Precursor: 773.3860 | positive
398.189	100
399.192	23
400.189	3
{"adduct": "[2M+Na]+", "formula": "C20H29N3O2S", "instrument": "Bruker timsTOF Pro 2", "collision_energy": "40 eV", "ccs": "276.7"}
